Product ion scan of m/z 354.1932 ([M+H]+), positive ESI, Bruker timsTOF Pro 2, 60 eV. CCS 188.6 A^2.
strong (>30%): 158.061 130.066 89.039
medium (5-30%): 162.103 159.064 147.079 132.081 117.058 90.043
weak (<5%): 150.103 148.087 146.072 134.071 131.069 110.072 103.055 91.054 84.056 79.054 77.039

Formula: C19H23N5O2
Rdbe: 11
Smiles: C(NC(=O)c1cc2ccccc2n1C)C1CC(c2nncn2C)CC1O
